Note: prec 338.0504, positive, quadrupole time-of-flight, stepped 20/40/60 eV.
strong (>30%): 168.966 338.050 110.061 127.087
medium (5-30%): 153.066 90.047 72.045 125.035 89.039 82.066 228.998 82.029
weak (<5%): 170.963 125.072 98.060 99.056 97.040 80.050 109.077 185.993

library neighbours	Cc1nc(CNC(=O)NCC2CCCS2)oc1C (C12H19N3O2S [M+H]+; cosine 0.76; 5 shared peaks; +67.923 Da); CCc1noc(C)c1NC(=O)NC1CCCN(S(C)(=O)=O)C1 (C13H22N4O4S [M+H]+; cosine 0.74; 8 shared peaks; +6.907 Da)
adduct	[M+H]+
formula	C14H16BrN3O2
fragments	168.966 C7H6Br+; 153.066 C7H9N2O2+; 127.087 C6H11N2O+; 110.061 C6H8NO+; 90.047 C7H6+
smiles	CCc1cc(CNC(=O)NCc2cccc(Br)c2)on1
